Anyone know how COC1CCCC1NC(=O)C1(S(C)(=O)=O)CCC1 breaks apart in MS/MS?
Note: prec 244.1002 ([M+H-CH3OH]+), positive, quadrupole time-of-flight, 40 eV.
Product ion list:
{"peak_list": {"71.037": 74.8,"82.039": 72.9,"83.048": 63.6,"119.084": 66.4,"165.115": 100.0}}
